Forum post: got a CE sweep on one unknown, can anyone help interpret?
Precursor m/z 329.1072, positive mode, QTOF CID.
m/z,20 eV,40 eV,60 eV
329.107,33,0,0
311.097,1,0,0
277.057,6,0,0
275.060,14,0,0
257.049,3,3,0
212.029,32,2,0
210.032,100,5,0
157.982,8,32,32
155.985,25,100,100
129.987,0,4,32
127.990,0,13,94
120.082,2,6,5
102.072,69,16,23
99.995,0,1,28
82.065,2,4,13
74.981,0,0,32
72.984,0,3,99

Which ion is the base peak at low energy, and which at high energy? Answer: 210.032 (C10H9ClNO2+) and 155.985 (C6H3ClNO2+), respectively.
adduct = [M+H]+
fragments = 275.060 C11H13ClFN2O3+; 210.032 C10H9ClNO2+; 155.985 C6H3ClNO2+; 127.990 C5H3ClNO+; 102.072 C5H9FN+; 99.995 C4H3ClN+; 82.065 C5H8N+
formula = C15H18ClFN2O3
smiles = O=C(c1cnc(OCC2CC2)c(Cl)c1)N1CC(F)CC1CO
name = [(2S,4S)-1-[5-chloro-6-(cyclopropylmethoxy)pyridine-3-carbonyl]-4-fluoropyrrolidin-2-yl]methanol
